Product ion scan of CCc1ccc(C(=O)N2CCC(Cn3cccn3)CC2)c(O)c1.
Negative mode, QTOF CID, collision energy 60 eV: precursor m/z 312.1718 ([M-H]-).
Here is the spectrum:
peakList = [
    (67.031, 43),
    (106.042, 100),
    (119.050, 12),
    (120.058, 6),
    (121.066, 49),
    (131.039, 3),
    (146.061, 11),
    (149.061, 2),
    (164.071, 4)
]
